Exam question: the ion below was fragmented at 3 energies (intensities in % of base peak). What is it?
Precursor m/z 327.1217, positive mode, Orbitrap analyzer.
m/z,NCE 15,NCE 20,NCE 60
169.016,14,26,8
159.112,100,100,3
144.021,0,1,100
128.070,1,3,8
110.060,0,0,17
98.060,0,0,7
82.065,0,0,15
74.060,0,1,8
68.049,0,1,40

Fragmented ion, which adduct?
[M+H]+
Write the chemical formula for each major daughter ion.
169.016 C7H6ClN2O+, 159.112 C7H15N2O2+, 110.060 C6H8NO+, 82.065 C5H8N+, 68.049 C4H6N+
Determine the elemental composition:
C14H19ClN4O3
Structural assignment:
CNC(=O)CC1CN(C(=O)NCc2ncccc2Cl)CC1O
Library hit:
rac-(3R,4S)-N-[(3-chloropyridin-2-yl)methyl]-3-hydroxy-4-[(methylcarbamoyl)methyl]pyrrolidine-1-carboxamide
